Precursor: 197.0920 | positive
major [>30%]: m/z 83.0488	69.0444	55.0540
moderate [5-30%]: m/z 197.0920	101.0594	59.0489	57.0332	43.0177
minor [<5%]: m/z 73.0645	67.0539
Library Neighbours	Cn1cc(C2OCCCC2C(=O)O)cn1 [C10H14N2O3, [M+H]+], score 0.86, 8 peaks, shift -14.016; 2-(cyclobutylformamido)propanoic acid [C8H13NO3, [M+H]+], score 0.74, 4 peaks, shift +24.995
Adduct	[M+H]+
Neutral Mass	196.0848
Candidate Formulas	C9H12N2O3 (-0.4 ppm), C7H14F2N2S (+0.8 ppm)
Formula	C9H12N2O3
Groups	carboxylic acid; imidazole
Smiles	O=C(O)C1CCC(Cn2ccnc2)O1
Instrument	Orbitrap ID-X
Collision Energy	45% (normalized)
